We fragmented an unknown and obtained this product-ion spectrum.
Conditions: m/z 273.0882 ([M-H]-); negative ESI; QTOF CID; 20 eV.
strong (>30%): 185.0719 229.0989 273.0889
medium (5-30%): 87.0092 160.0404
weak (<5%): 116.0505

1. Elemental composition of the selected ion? C14H13N2O4-
2. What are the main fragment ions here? 229.0989 C13H13N2O2-, 185.0719 C11H9N2O-, 87.0092 C3H3O3-
3. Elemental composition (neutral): C14H14N2O4
4. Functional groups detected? carboxylic acid; amide; benzene ring; indole; morpholine
5. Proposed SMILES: O=C(O)C1CN(C(=O)c2cccc3cc[nH]c23)CCO1
